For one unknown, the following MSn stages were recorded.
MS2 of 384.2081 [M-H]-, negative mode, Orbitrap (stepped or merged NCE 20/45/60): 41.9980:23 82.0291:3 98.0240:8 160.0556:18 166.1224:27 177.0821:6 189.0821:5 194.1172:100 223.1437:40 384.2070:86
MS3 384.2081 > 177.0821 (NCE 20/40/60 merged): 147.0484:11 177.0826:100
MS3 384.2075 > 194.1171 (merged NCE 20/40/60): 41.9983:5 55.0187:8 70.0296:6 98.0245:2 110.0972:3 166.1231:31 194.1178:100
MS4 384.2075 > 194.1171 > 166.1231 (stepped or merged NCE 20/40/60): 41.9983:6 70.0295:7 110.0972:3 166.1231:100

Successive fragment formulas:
C22H27FN3O2- -(C12H17NO2)-> C10H10FN2-
C22H27FN3O2- -(C11H11FN2)-> C11H16NO2- -(CO)-> C10H16NO-
FORMULA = C22H28FN3O2
NAME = N-cycloheptyl-1-[2-(5-fluoro-1H-indol-3-yl)ethyl]-5-oxopyrrolidine-3-carboxamide
SMILES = O=C(NC1CCCCCC1)C1CC(=O)N(CCc2c[nH]c3ccc(F)cc23)C1
